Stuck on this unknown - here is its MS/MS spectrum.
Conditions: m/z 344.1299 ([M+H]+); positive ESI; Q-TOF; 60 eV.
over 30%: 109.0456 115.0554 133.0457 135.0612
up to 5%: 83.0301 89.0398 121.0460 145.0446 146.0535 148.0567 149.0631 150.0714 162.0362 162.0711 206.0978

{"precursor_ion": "C19H19FNO4+", "diagnostic_ions": "109.0456 = fluorobenzyl", "formula": "C19H18FNO4", "rdbe": "11", "groups": "amide, benzene ring, aryl fluoride", "smiles": "O=C(NCCOc1ccc2c(c1)OCO2)C1(c2ccc(F)cc2)CC1", "name": "N-[2-(1,3-dioxaindan-5-yloxy)ethyl]-1-(4-fluorophenyl)cyclopropane-1-carboxamide"}
